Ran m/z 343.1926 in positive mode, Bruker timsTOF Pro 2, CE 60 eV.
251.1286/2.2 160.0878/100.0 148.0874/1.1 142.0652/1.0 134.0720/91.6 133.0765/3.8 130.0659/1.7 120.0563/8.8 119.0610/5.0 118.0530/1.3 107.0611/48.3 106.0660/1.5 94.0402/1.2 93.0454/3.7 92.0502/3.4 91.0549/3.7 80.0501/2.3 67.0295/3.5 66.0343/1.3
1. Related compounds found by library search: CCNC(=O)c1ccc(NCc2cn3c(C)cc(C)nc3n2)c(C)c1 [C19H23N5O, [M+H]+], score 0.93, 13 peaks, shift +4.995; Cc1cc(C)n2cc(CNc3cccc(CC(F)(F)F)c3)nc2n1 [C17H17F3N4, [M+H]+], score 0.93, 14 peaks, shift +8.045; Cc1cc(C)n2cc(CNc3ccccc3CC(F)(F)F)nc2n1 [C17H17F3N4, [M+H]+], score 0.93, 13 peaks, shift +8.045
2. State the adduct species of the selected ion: [M+H]+
3. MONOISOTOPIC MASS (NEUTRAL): 342.1844
4. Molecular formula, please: C22H22N4
5. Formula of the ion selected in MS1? C22H23N4+
6. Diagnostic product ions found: 91.0549 = benzyl/tropylium
7. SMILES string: Cc1cc(C)n2cc(CNc3ccccc3Cc3ccccc3)nc2n1
